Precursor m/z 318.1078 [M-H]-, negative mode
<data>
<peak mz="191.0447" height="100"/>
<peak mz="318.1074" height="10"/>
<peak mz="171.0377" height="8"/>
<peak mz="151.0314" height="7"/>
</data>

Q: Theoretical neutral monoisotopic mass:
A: 319.1144
Q: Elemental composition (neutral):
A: C13H16F3N3O3
Q: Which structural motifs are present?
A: urea; pyridine; trifluoromethyl
Q: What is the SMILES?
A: CC1(NC(=O)Nc2ccnc(OCC(F)(F)F)c2)CCOC1
Q: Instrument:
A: Bruker timsTOF Pro 2
Q: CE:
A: 20 eV
Q: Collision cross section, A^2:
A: 175.0
